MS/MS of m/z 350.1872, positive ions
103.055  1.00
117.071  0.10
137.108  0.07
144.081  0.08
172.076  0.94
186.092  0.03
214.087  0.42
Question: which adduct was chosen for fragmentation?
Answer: [M+H]+
Question: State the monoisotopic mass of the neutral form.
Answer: 349.1790
Question: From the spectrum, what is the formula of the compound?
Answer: C21H23N3O2
Question: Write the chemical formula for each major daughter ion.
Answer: 214.087 C13H12NO2+, 186.092 C12H12NO+, 172.076 C11H10NO+, 144.081 C10H10N+, 137.108 C8H13N2+
Question: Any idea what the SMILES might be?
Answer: Cc1nc(CCC(=O)N(c2cccnc2)C(C)C)oc1-c1ccccc1
Question: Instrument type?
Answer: Bruker timsTOF Pro 2
Question: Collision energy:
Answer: 40 eV
Question: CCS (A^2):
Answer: 191.9
